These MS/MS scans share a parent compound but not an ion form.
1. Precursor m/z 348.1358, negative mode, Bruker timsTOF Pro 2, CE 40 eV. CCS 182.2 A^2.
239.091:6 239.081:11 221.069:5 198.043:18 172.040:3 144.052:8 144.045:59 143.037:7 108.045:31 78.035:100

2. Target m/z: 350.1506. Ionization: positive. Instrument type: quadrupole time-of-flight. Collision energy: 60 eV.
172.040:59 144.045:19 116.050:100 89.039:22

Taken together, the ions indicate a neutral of 349.1431 from 348.1358 as [M-H]-; 349.1433 from 350.1506 as [M+H]+.
{"formula": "C20H19N3O3", "fragments": "from the [M-H]- precursor, 239.081 C14H11N2O2-; 198.043 C11H6N2O2-; 144.045 C9H6NO-; 108.045 C6H6NO-; 78.035 C5H4N-", "smiles": "O=C(c1cccc2ccc(O)nc12)N1CCC(OCc2ccncc2)C1"}
